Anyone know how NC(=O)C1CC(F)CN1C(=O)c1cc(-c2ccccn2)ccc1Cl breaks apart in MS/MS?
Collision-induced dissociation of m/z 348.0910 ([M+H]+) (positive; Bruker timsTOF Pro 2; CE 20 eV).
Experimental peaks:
STRONG: 216.022
MEDIUM: 303.070 [C16H13ClFN2O+],331.064 [C17H13ClFN2O2+],348.091 [C17H16ClFN3O2+]
WEAK: 283.063 [C16H12ClN2O+]
